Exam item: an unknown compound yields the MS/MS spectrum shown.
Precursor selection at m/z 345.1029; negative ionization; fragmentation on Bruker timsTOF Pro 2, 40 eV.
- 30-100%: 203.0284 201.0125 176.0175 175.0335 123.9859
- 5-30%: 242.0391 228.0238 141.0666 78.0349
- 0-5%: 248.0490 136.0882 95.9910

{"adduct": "[M-H]-", "formula": "C16H18N4O3S", "smiles": "CCCNC(=O)CNC(=O)c1sccc1NC(=O)c1ccncc1"}
